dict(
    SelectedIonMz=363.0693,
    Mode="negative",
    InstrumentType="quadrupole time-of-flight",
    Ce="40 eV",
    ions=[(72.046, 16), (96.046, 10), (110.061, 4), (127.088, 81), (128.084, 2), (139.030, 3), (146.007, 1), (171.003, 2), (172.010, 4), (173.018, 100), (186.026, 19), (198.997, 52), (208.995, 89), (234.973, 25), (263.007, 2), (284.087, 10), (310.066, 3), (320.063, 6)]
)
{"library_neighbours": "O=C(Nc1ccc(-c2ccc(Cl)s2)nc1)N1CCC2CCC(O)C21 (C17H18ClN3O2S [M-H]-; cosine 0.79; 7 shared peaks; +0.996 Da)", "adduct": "[M-H]-", "formula": "C16H17ClN4O2S", "fragments": "234.973 C10H4ClN2OS-; 208.995 C9H6ClN2S-; 198.997 C10H3N2OS-; 173.018 C9H5N2S-; 127.088 C6H11N2O-", "smiles": "CN(C(=O)Nc1ccc(-c2ccc(Cl)s2)nc1)C1CC(C(N)=O)C1"}
